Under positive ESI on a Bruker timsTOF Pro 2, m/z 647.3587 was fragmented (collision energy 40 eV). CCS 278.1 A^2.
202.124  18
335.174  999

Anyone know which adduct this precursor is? [2M+Na]+. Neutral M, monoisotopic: 312.1838. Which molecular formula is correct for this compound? C19H24N2O2. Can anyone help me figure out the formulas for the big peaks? 335.174 C19H24N2NaO2+. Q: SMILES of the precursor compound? CC(C)c1cc(C(=O)N2CCC(C)(c3ccccc3)CC2)no1. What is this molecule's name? 4-methyl-4-phenyl-1-[5-(propan-2-yl)-1,2-oxazole-3-carbonyl]piperidine.
